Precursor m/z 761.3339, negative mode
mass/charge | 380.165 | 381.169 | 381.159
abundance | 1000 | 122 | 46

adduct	[2M-H]-
formula	C18H27N3O4S
fragments	380.165 C18H26N3O4S-
instrument	Bruker timsTOF Pro 2
collision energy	20 eV
ccs	268.9
